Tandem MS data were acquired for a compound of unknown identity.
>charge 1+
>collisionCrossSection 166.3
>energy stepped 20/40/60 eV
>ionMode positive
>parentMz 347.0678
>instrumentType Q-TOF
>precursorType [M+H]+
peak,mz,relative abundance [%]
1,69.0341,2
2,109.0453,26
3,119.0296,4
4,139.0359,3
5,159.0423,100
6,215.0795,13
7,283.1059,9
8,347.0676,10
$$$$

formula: C14H13F3N2O3S
smiles: O=S(=O)(Cc1ccc(C(F)(F)F)cc1)Cc1noc(C2CC2)n1
